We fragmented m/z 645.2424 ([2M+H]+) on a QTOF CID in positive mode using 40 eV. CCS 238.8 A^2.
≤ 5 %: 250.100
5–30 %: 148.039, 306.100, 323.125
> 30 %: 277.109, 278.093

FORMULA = C16H14N6O2
SMILES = Cc1ccc(NC(=O)c2cccc(C(N)=O)c2)cc1-n1cnnn1
